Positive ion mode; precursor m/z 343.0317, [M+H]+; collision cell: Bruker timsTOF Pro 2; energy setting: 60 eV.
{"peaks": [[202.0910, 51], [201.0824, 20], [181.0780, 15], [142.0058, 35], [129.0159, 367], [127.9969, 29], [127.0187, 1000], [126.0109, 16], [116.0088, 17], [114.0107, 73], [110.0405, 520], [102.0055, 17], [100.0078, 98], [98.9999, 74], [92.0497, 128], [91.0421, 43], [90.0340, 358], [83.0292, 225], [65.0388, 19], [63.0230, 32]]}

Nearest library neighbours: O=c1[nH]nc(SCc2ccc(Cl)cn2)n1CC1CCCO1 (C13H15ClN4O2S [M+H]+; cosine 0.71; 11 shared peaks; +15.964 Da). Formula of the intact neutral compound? C14H12ClFN2O3S. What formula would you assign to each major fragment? 110.0405 C6H5FN+, 92.0497 C6H6N+, 91.0421 C6H5N+, 90.0340 C6H4N+. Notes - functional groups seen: amide, aniline nitrogen, sulfonamide, benzene ring, aryl fluoride, aryl chloride. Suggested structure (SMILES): c1ccc(NS(=O)(=O)c2ccc(F)c(NC(C)=O)c2)cc1Cl.
